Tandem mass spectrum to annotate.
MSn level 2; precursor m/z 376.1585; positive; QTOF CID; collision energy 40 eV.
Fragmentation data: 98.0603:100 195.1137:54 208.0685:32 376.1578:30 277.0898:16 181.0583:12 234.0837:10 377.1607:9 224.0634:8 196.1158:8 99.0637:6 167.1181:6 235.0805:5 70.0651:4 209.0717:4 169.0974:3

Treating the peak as [M+H]+ leaves a neutral of 376.1585 - 1.0073 = 375.1512 Da.
formula_candidates=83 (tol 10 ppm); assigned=C18H19F2N5O2; error=+1.4 ppm; rdbe=11
Going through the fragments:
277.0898 C13H11F2N4O+, loss of C5H9NO
235.0805 C11H9F2N4+, loss of C7H11NO2
234.0837 C12H10F2N3+, loss of C6H10N2O2
208.0685 C10H8F2N3+, loss of C8H12N2O2
195.1137 C10H15N2O2+, loss of C8H5F2N3
167.1181 C9H15N2O+, loss of C9H5F2N3O
98.0603 C5H8NO+, loss of C13H12F2N4O
Substructure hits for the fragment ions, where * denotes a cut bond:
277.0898 *C(=O)N1CCN(c2ncnc3c(F)c(F)ccc23)CC1
234.0837 *CCN(CC*)c1ncnc2c(F)c(F)ccc12
195.1137 *CCN(CC*)C(=O)C(=O)N1CCCC1
98.0603 *C(=O)N1CCCC1
Name: 1-[4-(7,8-difluoroquinazolin-4-yl)piperazin-1-yl]-2-(pyrrolidin-1-yl)ethane-1,2-dione; Formula: C18H19F2N5O2; SMILES: N1(C(=O)C(=O)N2CCN(c3ncnc4c(F)c(F)ccc34)CC2)CCCC1
